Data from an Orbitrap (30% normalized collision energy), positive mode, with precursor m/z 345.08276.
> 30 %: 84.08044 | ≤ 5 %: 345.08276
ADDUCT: [M+H]+
NEUTRAL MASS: 344.0750
CANDIDATE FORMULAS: C18H17ClN2OS (+1.4 ppm), C8H17F4N2O6P (-1.6 ppm), C14H7F3N8 (+2.6 ppm), C8H9F5N8O2 (-4.0 ppm), C16H8N8O2 (-4.5 ppm); 52 CHNOPSFCl formulas within 5 ppm
FORMULA: C18H17ClN2OS
SMILES: c1ccc2c(c1)N(C(=O)CN1CCCC1)c1cc(Cl)ccc1S2
NAME: 1-(2-chloro-10H-phenothiazin-10-yl)-2-(pyrrolidin-1-yl)ethanone
